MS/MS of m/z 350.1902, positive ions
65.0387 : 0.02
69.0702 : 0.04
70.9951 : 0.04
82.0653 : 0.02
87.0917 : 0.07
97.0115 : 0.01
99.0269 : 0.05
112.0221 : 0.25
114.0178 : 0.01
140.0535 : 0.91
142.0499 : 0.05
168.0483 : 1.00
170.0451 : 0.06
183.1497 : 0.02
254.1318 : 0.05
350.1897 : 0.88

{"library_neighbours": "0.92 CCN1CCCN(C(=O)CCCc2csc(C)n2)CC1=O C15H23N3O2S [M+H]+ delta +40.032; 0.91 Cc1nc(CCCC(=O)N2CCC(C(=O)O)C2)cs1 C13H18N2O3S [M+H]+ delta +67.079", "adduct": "[M+H]+", "neutral_mass": "349.1824", "candidate_formulas": "C26H23N (-0.4 ppm), C18H27N3O2S (+1.5 ppm), C11H24FN9OS (+5.9 ppm), C10H26ClF2N7O2 (+7.1 ppm), C11H27F3N5O2P (-7.2 ppm); 38 CHNOPSFCl formulas within 10 ppm", "formula": "C18H27N3O2S", "groups": "amide; piperazine; thiazole", "smiles": "Cc1nc(CCCC(=O)N2CCN(C(=O)C3CCCC3)CC2)cs1", "name": "1-(4-cyclopentanecarbonylpiperazin-1-yl)-4-(2-methyl-1,3-thiazol-4-yl)butan-1-one", "instrument": "Bruker timsTOF Pro 2", "collision_energy": "stepped 20/40/60 eV", "ccs": "186.7"}
